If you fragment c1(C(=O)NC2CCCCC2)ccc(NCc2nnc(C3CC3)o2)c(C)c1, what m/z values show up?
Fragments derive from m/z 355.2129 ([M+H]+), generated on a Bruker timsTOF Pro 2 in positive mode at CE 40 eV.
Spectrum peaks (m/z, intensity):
256.109	12
245.165	100
189.067	3
163.087	58
148.076	13
146.061	18
120.081	25
111.056	20
Ion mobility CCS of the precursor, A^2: 203.3
